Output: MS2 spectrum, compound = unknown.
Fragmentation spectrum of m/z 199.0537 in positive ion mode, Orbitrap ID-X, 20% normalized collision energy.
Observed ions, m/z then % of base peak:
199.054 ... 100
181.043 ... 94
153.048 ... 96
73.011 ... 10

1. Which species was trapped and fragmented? [M+H]+
2. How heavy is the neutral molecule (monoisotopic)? 198.0463
3. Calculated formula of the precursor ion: C8H11N2O2S+
4. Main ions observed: 181.043 C8H9N2OS+; 153.048 C7H9N2S+
5. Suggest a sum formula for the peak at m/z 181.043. C8H9N2OS+
6. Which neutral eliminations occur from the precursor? H2O (water) to 181.043, CH2O2 (formic acid (or H2O + CO)) to 153.048
7. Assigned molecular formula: C8H10N2O2S
8. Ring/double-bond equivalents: 5
9. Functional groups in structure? carboxylic acid
10. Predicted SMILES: O=C(O)c1c(C)nsc1NC1CC1
